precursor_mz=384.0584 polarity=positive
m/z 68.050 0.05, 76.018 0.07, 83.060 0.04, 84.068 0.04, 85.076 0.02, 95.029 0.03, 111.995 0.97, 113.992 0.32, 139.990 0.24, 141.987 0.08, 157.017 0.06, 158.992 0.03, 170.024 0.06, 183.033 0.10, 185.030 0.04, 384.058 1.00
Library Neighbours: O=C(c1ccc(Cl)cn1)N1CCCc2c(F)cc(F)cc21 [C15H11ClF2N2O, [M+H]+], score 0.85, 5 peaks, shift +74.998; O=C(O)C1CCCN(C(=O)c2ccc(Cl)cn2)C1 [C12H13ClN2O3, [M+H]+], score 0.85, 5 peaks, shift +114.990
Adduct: [M+H]+
Neutral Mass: 383.0507
Formula: C16H15ClFN3O3S
Smiles: O=C(c1cc(Cl)ccn1)N1CCN(S(=O)(=O)c2ccccc2F)CC1
Instrument: Bruker timsTOF Pro 2
Collision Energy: stepped 20/40/60 eV
Ccs: 178.9
